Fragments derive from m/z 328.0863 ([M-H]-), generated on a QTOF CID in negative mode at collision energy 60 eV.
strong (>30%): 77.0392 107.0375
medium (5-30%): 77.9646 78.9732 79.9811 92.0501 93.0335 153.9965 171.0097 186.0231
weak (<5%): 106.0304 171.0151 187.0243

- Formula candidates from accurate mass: C10H15F4N5OS (+0.7 ppm), C14H19NO6S (+0.8 ppm), C12H16ClF4N3O (+5.4 ppm), C18H11N5O2 (+7.0 ppm), C18H19NOS2 (+8.4 ppm); 61 CHNOPSFCl formulas within 10 ppm
- Which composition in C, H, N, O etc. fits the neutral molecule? C14H19NO6S
- Precursor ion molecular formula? C14H18NO6S-
- Which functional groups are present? carboxylic acid; methoxy; sulfonamide; benzene ring
- Structural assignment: COc1ccccc1S(=O)(=O)NC(C(=O)O)C1CCOCC1
